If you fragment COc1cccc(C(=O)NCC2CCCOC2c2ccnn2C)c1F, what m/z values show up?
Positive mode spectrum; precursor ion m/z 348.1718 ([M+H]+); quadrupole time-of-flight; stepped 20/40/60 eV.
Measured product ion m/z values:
# m/e | Relative % | ion
77.0397 | 3 | 
94.0658 | 3 | 
95.0297 | 4 | C6H4F+
95.0611 | 9 | 
97.0671 | 4 | 
110.0169 | 4 | 
121.0768 | 5 | 
122.0843 | 3 | C7H10N2+
125.0407 | 7 | C7H6FO+
133.0770 | 3 | 
135.0924 | 5 | 
149.1084 | 3 | 
153.0355 | 51 | C8H6FO2+
167.1186 | 100 | 
179.1187 | 48 | 
348.1720 | 32 | C18H23FN3O3+
